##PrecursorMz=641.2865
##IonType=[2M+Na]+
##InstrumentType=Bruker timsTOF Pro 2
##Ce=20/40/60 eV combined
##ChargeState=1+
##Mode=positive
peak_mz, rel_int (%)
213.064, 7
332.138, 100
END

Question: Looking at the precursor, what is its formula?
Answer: C36H38N6NaO4+
Question: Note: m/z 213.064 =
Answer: C10H10N2NaO2+
Question: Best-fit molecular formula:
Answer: C18H19N3O2
Question: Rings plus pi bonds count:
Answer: 11
Question: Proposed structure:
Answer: NC(=O)c1cccc(CCNC(=O)N2Cc3ccccc3C2)c1
